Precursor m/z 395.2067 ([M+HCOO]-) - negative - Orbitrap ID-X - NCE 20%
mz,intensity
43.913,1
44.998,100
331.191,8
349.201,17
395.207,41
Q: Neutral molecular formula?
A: C20H30O5
Q: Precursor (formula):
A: C21H31O7-
Q: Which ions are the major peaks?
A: 349.201 C20H29O5-; 331.191 C20H27O4-
Q: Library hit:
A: kamebakaurin
Q: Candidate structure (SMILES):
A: C12CCC3C(=C)C(=O)C1(C(O)CC1C(C)(C)CCC(O)C12CO)C3O
Q: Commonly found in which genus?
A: Isodon
